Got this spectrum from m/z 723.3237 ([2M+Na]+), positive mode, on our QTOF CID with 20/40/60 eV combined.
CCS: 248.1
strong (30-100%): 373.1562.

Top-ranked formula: C18H26N2O3S
